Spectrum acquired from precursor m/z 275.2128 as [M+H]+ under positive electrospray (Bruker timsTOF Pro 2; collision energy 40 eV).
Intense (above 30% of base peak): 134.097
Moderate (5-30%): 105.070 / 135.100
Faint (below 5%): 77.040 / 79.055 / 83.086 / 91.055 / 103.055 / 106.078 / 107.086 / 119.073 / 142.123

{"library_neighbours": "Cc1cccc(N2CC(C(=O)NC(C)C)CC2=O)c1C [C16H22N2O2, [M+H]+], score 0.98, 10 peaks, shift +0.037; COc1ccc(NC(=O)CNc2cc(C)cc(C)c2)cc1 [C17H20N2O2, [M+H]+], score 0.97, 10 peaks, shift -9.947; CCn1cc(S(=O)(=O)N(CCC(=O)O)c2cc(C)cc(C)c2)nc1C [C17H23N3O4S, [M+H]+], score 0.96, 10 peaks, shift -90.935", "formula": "C17H26N2O", "fragments": "134.097 C9H12N+; 107.086 C8H11+; 106.078 C8H10+; 105.070 C8H9+; 91.055 C7H7+", "groups": "amide; aniline nitrogen; benzene ring", "smiles": "Cc1cc(C)cc(NCCC(=O)NC2CCCCC2)c1"}
